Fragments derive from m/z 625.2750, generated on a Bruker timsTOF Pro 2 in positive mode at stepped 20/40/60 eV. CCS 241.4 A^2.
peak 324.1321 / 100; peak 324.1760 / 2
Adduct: [2M+Na]+
Formula: C16H19N3O3
Precursor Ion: C32H38N6NaO6+
